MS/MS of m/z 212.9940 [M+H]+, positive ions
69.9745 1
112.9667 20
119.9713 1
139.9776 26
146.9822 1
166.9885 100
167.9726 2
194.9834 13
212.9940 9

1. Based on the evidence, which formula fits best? C5H3F3N2O2S
2. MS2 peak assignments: 194.9834 C5H2F3N2OS+; 166.9885 C4H2F3N2S+
3. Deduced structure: Nc1nc(C(=O)O)c(C(F)(F)F)s1
4. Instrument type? Orbitrap ID-X
5. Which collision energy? 45% (normalized)
